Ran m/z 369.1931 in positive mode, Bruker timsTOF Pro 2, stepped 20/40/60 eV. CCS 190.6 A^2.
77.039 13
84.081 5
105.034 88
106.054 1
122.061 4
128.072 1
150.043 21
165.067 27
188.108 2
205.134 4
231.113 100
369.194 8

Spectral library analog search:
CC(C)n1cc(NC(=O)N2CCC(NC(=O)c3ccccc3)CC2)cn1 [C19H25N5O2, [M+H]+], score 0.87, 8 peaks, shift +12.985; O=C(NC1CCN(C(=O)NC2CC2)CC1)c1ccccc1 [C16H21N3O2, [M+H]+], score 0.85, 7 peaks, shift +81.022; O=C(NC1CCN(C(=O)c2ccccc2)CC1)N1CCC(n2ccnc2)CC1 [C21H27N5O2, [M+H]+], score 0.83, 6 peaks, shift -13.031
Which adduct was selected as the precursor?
[M+H]+
Predicted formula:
C20H24N4O3
Assign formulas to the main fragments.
231.113 C13H15N2O2+, 165.067 C8H9N2O2+, 105.034 C7H5O+
Suggested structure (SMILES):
COc1ncc(C)cc1NC(=O)N1CCC(NC(=O)c2ccccc2)CC1
Compound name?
4-benzamido-N-(2-methoxy-5-methylpyridin-3-yl)piperidine-1-carboxamide
